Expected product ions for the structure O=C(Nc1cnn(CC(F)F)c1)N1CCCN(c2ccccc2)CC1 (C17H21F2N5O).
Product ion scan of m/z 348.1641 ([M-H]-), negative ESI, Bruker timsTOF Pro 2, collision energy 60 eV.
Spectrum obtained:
{"mz": [92.052, 108.020, 118.066, 116.050, 70.067, 152.025, 239.131, 135.026, 68.050, 120.052, 125.014],
 "h": [1000, 602, 352, 111, 71, 38, 34, 33, 31, 28, 23],
 "ann": ["", "C4H2N3O-", "C8H8N-", "C8H6N-", "C4H8N-", "", "C11H16FN4O-", "", "C4H6N-", "", ""]}
